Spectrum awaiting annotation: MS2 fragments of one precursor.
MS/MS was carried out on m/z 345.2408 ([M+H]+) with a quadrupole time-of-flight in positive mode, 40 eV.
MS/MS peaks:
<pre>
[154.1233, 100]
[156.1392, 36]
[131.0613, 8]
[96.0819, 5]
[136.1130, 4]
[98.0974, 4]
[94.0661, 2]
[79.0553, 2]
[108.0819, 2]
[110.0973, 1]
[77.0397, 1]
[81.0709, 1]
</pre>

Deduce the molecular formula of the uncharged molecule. C18H28N6O. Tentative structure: CC(O)CN1CCC(CN(C)Cc2nnnn2-c2ccccc2)CC1.
